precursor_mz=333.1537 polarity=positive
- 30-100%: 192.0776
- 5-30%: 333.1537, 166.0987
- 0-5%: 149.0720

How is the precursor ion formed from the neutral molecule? [M+H]+. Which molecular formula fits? C14H19F3N4O2. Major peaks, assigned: 192.0776 C9H10N3O2+. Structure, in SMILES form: CC(C)C(NC(=O)N1CCc2c(ncn(C)c2=O)C1)C(F)(F)F. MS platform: Bruker timsTOF Pro 2. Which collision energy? 20 eV. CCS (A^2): 176.0.
